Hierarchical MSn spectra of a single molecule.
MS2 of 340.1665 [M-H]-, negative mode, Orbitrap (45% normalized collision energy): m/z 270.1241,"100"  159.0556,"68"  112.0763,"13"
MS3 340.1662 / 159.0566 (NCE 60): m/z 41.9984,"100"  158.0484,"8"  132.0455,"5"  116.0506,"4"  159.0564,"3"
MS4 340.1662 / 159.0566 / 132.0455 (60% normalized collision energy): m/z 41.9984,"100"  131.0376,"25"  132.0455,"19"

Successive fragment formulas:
C19H22N3O3-, minus C10H15NO2 gives C9H7N2O-, minus CHN gives C8H6NO-
- Molecular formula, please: C19H23N3O3
- Annotated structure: CCCC(=O)N1CCCC(C(=O)Nc2cccc3c(=O)[nH]ccc23)C1
